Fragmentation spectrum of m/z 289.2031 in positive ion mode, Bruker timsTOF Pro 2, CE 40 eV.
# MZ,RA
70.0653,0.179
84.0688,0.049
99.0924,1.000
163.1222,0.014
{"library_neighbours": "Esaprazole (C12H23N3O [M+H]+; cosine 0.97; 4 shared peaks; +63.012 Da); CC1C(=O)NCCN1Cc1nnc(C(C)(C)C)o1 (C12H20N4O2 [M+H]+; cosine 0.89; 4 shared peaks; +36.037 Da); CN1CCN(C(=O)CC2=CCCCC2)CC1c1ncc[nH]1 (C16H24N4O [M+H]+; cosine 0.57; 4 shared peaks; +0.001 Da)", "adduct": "[M+H]+", "formula": "C16H24N4O", "smiles": "C(C(=O)N1CCC(c2ccncc2)CC1)N1CCNCC1"}
